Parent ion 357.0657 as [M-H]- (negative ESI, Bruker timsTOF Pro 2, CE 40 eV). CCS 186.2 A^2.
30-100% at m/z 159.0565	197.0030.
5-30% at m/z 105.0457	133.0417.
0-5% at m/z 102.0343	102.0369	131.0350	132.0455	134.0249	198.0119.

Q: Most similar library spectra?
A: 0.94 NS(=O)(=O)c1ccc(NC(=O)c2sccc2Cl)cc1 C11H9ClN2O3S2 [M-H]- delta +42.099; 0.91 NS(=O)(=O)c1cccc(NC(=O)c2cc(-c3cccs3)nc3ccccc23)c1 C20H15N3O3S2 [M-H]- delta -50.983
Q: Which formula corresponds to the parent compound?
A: C16H14N4O4S
Q: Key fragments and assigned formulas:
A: 197.0030 C7H5N2O3S-, 159.0565 C9H7N2O-, 132.0455 C8H6NO-
Q: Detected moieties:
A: amide, sulfonamide, benzene ring
Q: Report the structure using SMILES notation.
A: NS(=O)(=O)c1ccc(NC(=O)Cc2n[nH]c(=O)c3ccccc23)cc1
